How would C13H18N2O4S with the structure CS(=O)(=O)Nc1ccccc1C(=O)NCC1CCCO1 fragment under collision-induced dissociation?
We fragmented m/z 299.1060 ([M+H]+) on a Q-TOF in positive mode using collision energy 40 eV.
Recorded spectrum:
71.0499:4 85.0652:18 92.0261:11 102.0924:20 104.0503:24 105.0582:47 116.0501:8 119.0376:100 132.0451:22 133.0528:18 134.0607:37 136.0643:10 149.0478:8 150.0021:6 150.0793:4 198.0229:60
CCS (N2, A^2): 161.9
